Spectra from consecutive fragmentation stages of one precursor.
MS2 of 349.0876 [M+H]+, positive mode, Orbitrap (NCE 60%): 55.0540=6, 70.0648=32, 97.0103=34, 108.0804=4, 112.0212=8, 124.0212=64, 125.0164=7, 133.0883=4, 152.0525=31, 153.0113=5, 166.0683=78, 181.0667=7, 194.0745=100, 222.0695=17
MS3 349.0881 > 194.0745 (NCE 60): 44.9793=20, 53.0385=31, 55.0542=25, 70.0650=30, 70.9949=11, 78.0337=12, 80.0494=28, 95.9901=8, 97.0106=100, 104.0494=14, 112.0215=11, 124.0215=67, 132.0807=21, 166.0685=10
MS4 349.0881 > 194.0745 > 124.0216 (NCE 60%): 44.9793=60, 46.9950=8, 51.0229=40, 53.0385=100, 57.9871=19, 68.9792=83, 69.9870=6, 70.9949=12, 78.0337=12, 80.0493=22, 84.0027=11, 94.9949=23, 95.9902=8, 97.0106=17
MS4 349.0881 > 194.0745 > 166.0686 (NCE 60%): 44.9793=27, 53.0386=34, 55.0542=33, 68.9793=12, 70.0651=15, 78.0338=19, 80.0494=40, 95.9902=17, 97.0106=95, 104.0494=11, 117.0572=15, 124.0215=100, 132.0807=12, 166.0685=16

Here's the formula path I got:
C16H18ClN4OS+ -(C7H6ClNO)-> C9H12N3S+ -(N2)-> C9H12NS+
formula: C16H17ClN4OS
smiles: O=C(CSc1ccc(N2CCCC2)nn1)Nc1ccc(Cl)cc1
name: N~1~-(4-CHLOROPHENYL)-2-{[6-(1-PYRROLIDINYL)-3-PYRIDAZINYL]SULFANYL}ACETAMIDE
